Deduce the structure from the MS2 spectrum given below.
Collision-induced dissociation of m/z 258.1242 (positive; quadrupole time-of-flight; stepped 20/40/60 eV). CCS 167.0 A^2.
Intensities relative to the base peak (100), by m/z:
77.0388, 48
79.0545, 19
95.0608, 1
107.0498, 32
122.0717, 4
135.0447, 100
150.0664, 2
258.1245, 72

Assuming [M+H]+, subtracting the adduct gives 258.1242 - 1.0073 = 257.1169 Da for the neutral.
17 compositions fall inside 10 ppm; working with C14H15N3O2 (+1.9 ppm; RDBE 9).
My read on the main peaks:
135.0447 C8H7O2+, loss of C6H9N3
122.0717 C6H8N3+, loss of C8H8O2
107.0498 C7H7O+, loss of C7H9N3O
79.0545 C6H7+, loss of C8H9N3O2
77.0388 C6H5+, loss of C8H11N3O2; phenyl
These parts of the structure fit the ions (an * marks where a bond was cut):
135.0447 *C(=O)c1ccc(C)c(O)c1
122.0717 *N1CCCc2n[nH]cc21
107.0498 *c1ccc(C)c(O)c1
Formula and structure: C14H15N3O2; Cc1ccc(C(=O)N2CCCc3n[nH]cc32)cc1O
